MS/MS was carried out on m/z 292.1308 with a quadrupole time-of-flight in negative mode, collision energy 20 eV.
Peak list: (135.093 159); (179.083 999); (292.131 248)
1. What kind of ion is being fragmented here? [M-H]-
2. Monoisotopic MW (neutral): 293.1376
3. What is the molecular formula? C14H19N3O4
4. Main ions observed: 179.083 C9H11N2O2-; 135.093 C8H11N2-
5. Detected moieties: carboxylic acid, amide, morpholine, pyrazole
6. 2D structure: O=C(O)C1COCCN1C(=O)c1ccn(C2CCCC2)n1
7. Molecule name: 4-(1-cyclopentyl-1H-pyrazole-3-carbonyl)morpholine-3-carboxylic acid
